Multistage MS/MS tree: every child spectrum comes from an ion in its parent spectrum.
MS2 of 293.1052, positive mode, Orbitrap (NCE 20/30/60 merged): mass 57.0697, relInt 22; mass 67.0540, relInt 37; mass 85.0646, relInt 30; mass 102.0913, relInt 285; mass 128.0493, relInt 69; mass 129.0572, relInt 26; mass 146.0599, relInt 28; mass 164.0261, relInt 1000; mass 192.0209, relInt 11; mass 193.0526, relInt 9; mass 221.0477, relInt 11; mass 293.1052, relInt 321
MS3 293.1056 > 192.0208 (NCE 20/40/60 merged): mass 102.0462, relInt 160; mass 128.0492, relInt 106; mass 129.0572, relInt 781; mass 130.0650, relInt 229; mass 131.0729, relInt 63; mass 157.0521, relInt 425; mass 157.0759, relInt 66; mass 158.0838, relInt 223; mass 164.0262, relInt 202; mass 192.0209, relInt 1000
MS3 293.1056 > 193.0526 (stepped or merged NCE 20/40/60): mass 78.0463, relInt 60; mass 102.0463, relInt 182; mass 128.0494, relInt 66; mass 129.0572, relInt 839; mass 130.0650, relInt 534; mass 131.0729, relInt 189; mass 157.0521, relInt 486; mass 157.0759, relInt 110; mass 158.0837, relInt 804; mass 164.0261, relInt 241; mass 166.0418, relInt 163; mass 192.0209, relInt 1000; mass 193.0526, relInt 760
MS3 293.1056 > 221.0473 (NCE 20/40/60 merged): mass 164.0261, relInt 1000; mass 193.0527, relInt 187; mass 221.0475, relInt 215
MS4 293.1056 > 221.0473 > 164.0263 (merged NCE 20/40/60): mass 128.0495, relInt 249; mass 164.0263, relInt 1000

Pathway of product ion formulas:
C15H18ClN2O2+ -(C5H11NO)-> C10H7ClNO+
C15H18ClN2O2+ -(C5H8O2)-> C10H10ClN2+
C15H18ClN2O2+ -(C4H8O)-> C11H10ClN2O+ -(C2H3NO)-> C9H7ClN+
{"adduct": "[M+H]+", "formula": "C15H17ClN2O2", "smiles": "O=C(Cc1c[nH]c2cc(Cl)ccc12)NCC1CCOC1"}
